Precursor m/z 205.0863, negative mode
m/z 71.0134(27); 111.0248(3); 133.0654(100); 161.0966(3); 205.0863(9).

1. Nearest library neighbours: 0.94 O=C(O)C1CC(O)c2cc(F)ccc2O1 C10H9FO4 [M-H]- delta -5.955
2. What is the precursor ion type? [M-H]-
3. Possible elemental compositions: C7H15ClN4O (+0.7 ppm), C6H15N4O2P (+1.5 ppm), C12H14O3 (-3.5 ppm), C5H11FN6O2 (+4.0 ppm); 5 CHNOPSFCl formulas within 5 ppm
4. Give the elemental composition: C12H14O3
5. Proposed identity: 2-(2,3-dihydro-1H-inden-5-yloxy)propanoic acid
6. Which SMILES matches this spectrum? c1c(OC(C)C(=O)O)ccc2c1CCC2
7. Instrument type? Orbitrap ID-X
8. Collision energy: NCE 20%
